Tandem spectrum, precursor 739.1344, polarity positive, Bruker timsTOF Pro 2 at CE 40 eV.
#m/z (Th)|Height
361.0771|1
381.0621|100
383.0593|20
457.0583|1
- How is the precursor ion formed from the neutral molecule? [2M+Na]+
- Formula: C18H15ClN2O4
